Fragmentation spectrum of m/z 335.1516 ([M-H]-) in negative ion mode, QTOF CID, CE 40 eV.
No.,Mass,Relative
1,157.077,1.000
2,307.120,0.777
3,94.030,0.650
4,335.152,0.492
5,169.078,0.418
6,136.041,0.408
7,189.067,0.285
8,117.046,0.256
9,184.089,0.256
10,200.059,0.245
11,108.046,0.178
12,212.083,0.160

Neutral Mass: 336.1586
Formula: C19H20N4O2
Fragments: 307.120 C17H15N4O2-, 189.067 C10H9N2O2-, 184.089 C11H10N3-, 169.078 C11H9N2-, 157.077 C10H9N2-, 136.041 C7H6NO2-, 117.046 C7H5N2-, 94.030 C5H4NO-
Smiles: CCn1c(C2CCCN2C(=O)c2cc[nH]c(=O)c2)nc2ccccc21
